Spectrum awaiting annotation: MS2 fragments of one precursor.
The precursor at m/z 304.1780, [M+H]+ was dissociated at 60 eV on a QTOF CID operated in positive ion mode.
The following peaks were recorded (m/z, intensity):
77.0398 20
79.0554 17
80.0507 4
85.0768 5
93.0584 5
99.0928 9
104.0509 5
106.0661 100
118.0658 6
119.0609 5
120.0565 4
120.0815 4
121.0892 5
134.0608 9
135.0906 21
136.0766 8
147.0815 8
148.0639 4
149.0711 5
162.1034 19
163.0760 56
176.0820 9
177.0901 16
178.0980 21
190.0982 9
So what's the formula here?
C15H21N5O2
Q: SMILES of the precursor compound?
Cc1cc(C)nc2c1c(OCC(=O)N1CCNCC1)nn2C
